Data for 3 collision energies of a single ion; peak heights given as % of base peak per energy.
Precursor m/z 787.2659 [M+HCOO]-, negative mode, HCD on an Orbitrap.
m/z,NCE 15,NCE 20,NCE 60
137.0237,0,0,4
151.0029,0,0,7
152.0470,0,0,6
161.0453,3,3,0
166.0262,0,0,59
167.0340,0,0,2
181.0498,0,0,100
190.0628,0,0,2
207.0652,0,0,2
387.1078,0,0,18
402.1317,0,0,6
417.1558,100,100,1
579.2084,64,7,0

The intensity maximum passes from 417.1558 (C22H25O8-) at low energy to 181.0498 (C9H9O4-) at high energy.
- Candidate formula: C34H46O18
- Class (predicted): Lignan glycosides
- Structural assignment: COc1cc(C2OCC3C(c4cc(OC)c(OC5OC(CO)C(O)C(O)C5O)c(OC)c4)OCC23)cc(OC)c1OC1OC(CO)C(O)C(O)C1O
- Compound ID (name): Liriodendrin
